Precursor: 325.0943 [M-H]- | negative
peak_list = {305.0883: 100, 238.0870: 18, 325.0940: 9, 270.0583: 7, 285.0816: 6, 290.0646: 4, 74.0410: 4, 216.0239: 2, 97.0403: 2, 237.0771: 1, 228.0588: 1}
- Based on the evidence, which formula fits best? C14H16F2N4OS
- Assigned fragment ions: 305.0883 C14H14FN4OS-, 290.0646 C13H11FN4OS-, 285.0816 C14H13N4OS-, 270.0583 C13H10N4OS-, 238.0870 C13H10N4O-
- Output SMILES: n1cc(SC)c(NC(=O)N(C)CC(F)F)n1-c1ccccc1
- Which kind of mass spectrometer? Bruker timsTOF Pro 2
- Energy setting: 20 eV
- CCS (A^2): 169.9
